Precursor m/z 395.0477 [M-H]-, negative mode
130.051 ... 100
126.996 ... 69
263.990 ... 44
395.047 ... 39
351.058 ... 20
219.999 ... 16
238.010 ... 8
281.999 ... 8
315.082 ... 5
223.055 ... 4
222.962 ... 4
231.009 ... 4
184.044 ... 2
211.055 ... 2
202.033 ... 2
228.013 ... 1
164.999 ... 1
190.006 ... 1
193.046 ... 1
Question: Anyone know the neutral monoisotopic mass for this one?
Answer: 396.0547
Question: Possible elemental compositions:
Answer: C17H17ClN2O5S (+0.8 ppm), C20H9N6O2P (+6.4 ppm), C11H14F6N4OS2 (+9.2 ppm); 231 CHNOPSFCl formulas within 10 ppm
Question: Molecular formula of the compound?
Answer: C17H17ClN2O5S
Question: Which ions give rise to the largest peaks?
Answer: 263.990 C12H7ClNO2S-; 130.051 C5H8NO3-; 126.996 C6H4ClO-
Question: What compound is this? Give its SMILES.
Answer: O=C(O)C1COCCN1C(=O)Cc1csc(COc2ccc(Cl)cc2)n1
Question: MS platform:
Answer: Bruker timsTOF Pro 2
Question: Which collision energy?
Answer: 20/40/60 eV combined
Question: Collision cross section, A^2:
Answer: 187.2
